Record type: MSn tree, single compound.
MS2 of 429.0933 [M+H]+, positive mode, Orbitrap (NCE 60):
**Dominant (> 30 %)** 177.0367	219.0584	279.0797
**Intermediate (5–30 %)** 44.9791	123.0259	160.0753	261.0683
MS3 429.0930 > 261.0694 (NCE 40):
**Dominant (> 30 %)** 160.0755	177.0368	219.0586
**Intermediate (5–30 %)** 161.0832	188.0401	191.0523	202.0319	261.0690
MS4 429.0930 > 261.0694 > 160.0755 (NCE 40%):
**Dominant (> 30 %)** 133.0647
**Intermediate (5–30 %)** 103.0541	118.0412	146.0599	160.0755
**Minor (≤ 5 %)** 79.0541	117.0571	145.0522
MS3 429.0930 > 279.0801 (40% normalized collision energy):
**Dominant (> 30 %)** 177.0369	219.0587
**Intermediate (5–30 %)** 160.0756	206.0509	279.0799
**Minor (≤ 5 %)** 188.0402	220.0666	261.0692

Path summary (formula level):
C21H21N2O4S2+ -(C8H8O2S)-> C13H13N2O2S+
C21H21N2O4S2+ -(C8H6OS)-> C13H15N2O3S+
Anyone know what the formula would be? C21H20N2O4S2. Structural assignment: COc1ccc(-c2nc(NC(=O)CSc3ccccc3)sc2CCC(=O)O)cc1.
